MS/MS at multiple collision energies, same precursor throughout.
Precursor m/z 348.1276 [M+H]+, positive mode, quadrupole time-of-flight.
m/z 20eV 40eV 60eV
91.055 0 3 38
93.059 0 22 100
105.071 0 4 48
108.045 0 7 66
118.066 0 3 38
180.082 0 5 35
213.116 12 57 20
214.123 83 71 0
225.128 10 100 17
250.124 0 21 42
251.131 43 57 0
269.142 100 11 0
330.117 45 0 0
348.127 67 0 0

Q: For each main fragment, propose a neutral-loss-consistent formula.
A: 330.117 C18H20NO3S+, 269.142 C17H19NO2+, 250.124 C17H16NO+, 214.123 C14H16NO+, 180.082 C13H10N+, 118.066 C8H8N+, 108.045 C6H6NO+, 105.071 C8H9+
Q: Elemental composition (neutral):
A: C18H21NO4S
Q: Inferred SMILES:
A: Cc1cc(C)cc(Oc2ccc(NC(=O)C(C)S(C)(=O)=O)cc2)c1
